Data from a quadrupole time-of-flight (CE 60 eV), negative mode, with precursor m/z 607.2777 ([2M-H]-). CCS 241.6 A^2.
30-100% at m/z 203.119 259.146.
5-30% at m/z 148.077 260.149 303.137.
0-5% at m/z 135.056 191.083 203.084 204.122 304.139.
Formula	C16H20N2O4
Smiles	CCC(=O)Nc1cccc(C(=O)N2CC(C)C(C(=O)O)C2)c1
